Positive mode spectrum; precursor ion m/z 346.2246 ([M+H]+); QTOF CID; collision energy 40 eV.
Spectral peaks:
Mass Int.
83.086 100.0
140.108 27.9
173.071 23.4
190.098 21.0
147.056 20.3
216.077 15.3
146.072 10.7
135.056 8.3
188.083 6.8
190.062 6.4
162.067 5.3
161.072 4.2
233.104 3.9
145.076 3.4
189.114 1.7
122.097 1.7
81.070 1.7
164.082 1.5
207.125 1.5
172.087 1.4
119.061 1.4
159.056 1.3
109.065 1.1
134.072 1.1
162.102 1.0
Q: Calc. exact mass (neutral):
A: 345.2165
Q: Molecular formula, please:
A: C18H27N5O2
Q: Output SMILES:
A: CN(C(=O)N1CCN(c2ncccc2C(N)=O)CC1)C1CCCCC1
